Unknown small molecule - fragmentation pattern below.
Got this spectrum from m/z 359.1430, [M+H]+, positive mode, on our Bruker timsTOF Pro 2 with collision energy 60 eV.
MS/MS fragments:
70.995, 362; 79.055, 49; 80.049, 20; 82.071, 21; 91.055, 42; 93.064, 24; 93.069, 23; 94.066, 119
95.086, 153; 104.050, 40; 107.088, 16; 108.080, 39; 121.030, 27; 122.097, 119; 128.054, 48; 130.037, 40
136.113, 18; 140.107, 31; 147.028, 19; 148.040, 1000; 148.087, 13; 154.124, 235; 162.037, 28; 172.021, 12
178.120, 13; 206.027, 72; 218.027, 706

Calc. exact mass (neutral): 358.1351. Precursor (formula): C19H23N2O3S+. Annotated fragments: 218.027 C11H8NO2S+, 154.124 C9H16NO+, 95.086 C7H11+. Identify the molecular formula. C19H22N2O3S. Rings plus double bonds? 10. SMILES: O=C(O)c1ccc(-c2nc(CN3CC4CCC(O)CC4C3)cs2)cc1.
